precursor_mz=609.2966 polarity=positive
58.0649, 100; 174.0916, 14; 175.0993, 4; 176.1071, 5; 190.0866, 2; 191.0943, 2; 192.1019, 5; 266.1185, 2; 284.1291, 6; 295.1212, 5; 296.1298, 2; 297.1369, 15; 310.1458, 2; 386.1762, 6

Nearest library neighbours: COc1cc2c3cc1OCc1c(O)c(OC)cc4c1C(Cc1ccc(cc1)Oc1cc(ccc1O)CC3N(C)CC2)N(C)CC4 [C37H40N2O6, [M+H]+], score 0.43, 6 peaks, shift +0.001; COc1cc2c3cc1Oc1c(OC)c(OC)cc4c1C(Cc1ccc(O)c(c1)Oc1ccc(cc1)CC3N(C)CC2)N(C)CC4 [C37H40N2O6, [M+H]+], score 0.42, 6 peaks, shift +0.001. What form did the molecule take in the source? [M]+. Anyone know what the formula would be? C37H41N2O6+. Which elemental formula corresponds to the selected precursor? C37H41N2O6+. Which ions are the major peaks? 58.0649 C3H8N+. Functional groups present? phenol, methoxy, tertiary amine, quaternary ammonium, benzene ring. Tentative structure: COc1cc2c3cc1Oc1cc(ccc1O)CC1c4c(cc(OC)c(O)c4Oc4ccc(cc4)CC3N(C)CC2)CC[N+]1(C)C. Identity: tubocurarine chloride. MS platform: Orbitrap ID-X. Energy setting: 45% (normalized).
